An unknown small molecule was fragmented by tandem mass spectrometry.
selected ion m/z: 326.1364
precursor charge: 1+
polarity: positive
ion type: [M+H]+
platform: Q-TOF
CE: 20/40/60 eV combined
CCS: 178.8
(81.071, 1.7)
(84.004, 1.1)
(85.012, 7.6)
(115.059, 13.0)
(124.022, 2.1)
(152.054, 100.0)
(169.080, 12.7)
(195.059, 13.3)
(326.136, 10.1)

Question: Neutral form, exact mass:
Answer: 325.1283
Question: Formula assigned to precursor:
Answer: C15H24N3OS2+
Question: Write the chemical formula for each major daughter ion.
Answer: 195.059 C9H11N2OS+, 169.080 C8H13N2S+, 152.054 C8H10NS+, 115.059 C6H11S+, 85.012 C4H5S+
Question: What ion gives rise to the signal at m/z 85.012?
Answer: C4H5S+
Question: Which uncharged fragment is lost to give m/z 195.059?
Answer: C6H13NS
Question: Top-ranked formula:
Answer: C15H23N3OS2
Question: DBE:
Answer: 6
Question: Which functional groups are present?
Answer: urea, thioether, thiazole
Question: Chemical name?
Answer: 1-[1-(2-cyclopropyl-1,3-thiazol-4-yl)ethyl]-3-[(2-methylthiolan-2-yl)methyl]urea
Question: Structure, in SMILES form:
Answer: CC(NC(=O)NCC1(C)CCCS1)c1csc(C2CC2)n1
